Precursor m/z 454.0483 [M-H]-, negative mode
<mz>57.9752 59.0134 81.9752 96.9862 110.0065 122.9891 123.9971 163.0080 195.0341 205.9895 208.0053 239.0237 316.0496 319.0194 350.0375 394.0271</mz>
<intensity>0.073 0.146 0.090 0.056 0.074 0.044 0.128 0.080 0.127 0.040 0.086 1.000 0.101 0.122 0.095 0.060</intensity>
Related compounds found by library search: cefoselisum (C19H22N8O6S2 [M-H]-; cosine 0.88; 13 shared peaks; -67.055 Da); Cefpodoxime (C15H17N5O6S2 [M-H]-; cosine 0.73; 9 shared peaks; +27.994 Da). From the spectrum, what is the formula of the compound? C16H17N5O7S2. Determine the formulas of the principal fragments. 195.0341 C7H7N4OS-, 163.0080 C6H3N4S-, 123.9971 C4H2N3S-, 81.9752 C3NS-, 59.0134 C2H3O2-. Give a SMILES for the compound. CON=C(C(=O)NC1C(=O)N2C(C(=O)O)=C(COC(C)=O)CSC12)c1csc(N)n1. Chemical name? cefotaxime. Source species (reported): Melodinus khasianus, Melodinus cochinchinensis. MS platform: Orbitrap ID-X. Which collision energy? stepped or merged NCE 15/20/60.
